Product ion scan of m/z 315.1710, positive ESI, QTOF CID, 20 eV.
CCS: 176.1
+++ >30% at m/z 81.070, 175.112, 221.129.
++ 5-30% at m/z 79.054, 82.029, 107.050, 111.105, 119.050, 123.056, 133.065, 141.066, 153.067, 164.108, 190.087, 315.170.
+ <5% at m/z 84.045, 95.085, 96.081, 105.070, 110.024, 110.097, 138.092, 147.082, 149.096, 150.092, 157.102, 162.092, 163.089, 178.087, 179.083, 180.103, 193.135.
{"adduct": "[M+H]+", "neutral_mass": "314.1630", "precursor_ion": "C18H23N2O3+", "formula": "C18H22N2O3", "smiles": "c1ccccc1OC1CC(N(C)C(=O)c2cc(C)no2)C1(C)C"}
